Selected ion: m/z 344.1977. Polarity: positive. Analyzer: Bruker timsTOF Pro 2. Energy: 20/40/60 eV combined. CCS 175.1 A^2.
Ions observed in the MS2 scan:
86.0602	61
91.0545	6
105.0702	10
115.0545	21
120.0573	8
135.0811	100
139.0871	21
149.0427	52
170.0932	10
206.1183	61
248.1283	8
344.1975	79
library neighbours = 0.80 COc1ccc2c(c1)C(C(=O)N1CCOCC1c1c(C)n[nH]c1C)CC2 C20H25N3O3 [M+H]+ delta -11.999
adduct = [M+H]+
formula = C19H25N3O3
fragments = 206.1183 C12H16NO2+, 135.0811 C9H11O+, 86.0602 C4H8NO+
rdbe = 9
groups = amide; methoxy; benzene ring; morpholine; pyrazole
smiles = COc1cc(CC(=O)N2CCOCC2c2c(C)n[nH]c2C)ccc1C
